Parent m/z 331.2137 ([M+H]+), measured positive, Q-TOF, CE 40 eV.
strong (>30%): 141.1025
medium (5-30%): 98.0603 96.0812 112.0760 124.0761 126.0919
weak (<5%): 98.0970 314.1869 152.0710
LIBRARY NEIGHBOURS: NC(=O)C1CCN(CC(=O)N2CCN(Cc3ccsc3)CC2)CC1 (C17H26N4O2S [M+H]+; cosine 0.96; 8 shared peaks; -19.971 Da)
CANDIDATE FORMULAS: C18H26N4O2 (+2.6 ppm), C17H30O6 (+6.6 ppm), C23H26N2 (-9.6 ppm); 20 CHNOPSFCl formulas within 10 ppm
FORMULA: C18H26N4O2
PRECURSOR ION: C18H27N4O2+
FRAGMENTS: 141.1025 C7H13N2O+, 124.0761 C7H10NO+, 112.0760 C6H10NO+, 98.0603 C5H8NO+, 96.0812 C6H10N+
RDBE: 8
SMILES: NC(=O)C1CCN(CC(=O)N2CCN(c3ccccc3)CC2)CC1
